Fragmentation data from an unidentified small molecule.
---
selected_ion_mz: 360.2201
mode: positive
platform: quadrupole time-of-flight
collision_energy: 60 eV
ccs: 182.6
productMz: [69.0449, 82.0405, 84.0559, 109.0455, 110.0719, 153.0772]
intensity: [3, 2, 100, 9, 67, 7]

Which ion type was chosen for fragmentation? [M+H]+
Neutral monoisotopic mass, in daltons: 359.2121
Best-matching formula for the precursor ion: C19H27FN5O+
How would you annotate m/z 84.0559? C3H6N3+
Formula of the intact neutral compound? C19H26FN5O
SMILES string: CC(NC(=O)NCC1(c2cccc(F)c2)CCCCC1)c1nncn1C
